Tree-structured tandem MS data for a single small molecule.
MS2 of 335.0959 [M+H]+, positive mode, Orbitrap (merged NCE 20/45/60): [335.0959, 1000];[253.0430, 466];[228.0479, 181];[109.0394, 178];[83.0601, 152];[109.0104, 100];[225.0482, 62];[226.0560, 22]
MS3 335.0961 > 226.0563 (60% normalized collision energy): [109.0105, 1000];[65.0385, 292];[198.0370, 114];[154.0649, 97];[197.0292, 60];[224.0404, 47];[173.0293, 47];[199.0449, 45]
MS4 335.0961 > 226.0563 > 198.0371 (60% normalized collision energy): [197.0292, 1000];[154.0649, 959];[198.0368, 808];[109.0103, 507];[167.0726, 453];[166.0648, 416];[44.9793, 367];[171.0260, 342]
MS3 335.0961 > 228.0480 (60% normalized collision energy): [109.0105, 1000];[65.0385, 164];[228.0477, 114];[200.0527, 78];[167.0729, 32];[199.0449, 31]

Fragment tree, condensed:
C18H15N4OS+ -(C5H5N2O)-> C13H10N2S+ -(CH2N)-> C12H8NS+
Formula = C18H14N4OS
Smiles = Cn1nccc1C(=O)Nc1ccc(-c2nc3ccccc3s2)cc1
